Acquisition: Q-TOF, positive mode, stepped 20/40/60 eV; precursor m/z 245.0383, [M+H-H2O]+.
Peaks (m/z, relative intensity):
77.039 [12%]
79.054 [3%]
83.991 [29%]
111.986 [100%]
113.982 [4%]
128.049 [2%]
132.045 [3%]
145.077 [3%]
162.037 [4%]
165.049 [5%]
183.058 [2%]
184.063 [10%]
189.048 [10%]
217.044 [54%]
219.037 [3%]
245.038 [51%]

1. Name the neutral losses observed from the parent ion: CO (carbon monoxide) to 217.044
2. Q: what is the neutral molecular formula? C12H10N2O3S
3. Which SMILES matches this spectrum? Cc1ccc(NC(=O)c2cscn2)cc1C(=O)O
